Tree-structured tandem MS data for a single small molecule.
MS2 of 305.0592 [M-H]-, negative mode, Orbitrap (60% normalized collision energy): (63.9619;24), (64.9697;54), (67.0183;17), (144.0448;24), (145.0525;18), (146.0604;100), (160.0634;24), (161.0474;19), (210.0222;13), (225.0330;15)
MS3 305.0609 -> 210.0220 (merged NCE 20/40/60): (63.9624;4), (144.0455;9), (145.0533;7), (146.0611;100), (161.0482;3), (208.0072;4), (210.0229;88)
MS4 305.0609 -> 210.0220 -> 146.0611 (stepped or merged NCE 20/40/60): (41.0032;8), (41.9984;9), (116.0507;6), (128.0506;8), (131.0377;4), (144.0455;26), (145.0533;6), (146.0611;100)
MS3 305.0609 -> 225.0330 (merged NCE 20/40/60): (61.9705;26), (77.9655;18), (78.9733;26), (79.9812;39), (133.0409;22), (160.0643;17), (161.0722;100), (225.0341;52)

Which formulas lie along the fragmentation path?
C14H13N2O4S- -(C5H5NO)-> C9H8NO3S- -(O2S)-> C9H8NO-
C14H13N2O4S- -(C5H4O)-> C9H9N2O3S-
- Predicted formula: C14H14N2O4S
- Compound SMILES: c12ccc(S(=O)(=O)NCc3ccco3)cc1CCC(=O)N2
